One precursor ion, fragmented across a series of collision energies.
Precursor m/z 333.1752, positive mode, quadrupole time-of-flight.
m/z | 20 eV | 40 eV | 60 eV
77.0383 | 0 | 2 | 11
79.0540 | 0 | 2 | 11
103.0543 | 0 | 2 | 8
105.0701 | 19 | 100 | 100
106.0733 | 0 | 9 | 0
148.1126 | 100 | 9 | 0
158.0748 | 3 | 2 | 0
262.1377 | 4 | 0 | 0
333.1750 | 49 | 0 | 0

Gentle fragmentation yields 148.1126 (C10H14N+) as the main ion, while stronger fragmentation makes 105.0701 (C8H9+) the main ion.
{"adduct": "[M+H]+", "fragments": "148.1126 C10H14N+; 105.0701 C8H9+; 79.0540 C6H7+; 77.0383 C6H5+", "formula": "C17H24N4OS", "smiles": "Cc1cccc(CN(C)CC(=O)Nc2nnc(CC(C)C)s2)c1"}
